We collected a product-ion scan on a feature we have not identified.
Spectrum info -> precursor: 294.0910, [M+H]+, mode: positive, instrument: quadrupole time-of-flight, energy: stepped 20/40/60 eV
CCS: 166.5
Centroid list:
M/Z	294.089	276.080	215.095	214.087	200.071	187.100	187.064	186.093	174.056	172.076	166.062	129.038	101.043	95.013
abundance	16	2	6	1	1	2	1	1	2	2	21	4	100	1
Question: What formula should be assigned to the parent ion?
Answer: C13H16N3O3S+
Question: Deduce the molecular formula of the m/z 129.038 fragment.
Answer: C6H9OS+
Question: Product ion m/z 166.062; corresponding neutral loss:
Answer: C6H8OS
Question: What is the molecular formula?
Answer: C13H15N3O3S
Question: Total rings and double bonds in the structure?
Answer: 8
Question: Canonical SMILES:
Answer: O=C(NCc1noc(-c2ccco2)n1)C1CCCSC1
Question: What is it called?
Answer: N-{[5-(furan-2-yl)-1,2,4-oxadiazol-3-yl]methyl}thiane-3-carboxamide
